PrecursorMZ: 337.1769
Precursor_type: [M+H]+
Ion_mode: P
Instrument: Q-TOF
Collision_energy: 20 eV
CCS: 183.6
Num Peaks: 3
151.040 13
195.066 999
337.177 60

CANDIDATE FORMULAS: C17H24N2O5 (+3.3 ppm), C17H24F4O2 (-4.8 ppm), C12H22F2N6O3 (-7.5 ppm); 39 CHNOPSFCl formulas within 10 ppm
FORMULA: C17H24N2O5
PRECURSOR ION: C17H25N2O5+
FRAGMENTS: 195.066 C10H11O4+
SMILES: C1CN2CCN(C(=O)c3ccc(OC)c(OCCO)c3)CC2CO1
